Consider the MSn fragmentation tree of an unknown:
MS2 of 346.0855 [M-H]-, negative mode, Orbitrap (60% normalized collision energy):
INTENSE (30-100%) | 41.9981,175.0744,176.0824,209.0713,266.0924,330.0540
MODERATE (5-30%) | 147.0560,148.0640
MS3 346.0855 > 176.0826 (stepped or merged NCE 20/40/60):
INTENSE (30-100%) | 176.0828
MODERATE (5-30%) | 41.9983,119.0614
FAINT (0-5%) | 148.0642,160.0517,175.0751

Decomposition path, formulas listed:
C16H16N3O4S- -(C7H6O3S)-> C9H10N3O-
State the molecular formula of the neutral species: C16H17N3O4S. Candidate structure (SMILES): COc1ccccc1S(=O)(=O)Nc1ccc2c(c1)CN(C)C(=O)N2. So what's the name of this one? PFI-1.
